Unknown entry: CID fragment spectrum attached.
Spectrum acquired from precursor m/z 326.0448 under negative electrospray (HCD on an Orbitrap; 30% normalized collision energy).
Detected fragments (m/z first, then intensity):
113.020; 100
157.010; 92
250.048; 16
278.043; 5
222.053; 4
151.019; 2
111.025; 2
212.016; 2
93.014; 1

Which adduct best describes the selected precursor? [M-H]-
Neutral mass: 327.0519
Any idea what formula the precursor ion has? C15H8F4NO3-
Which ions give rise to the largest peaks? 278.043 C14H7F3NO2-, 157.010 C7H3F2O2-, 113.020 C6H3F2-
m/z 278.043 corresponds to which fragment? C14H7F3NO2-
Identify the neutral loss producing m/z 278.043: CHFO
Molecular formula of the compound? C15H9F4NO3
How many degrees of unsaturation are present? 10
Which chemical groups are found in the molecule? ester, amide, benzene ring, aryl fluoride
What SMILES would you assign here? O=C(COC(=O)c1ccc(F)cc1F)Nc1cc(F)cc(F)c1
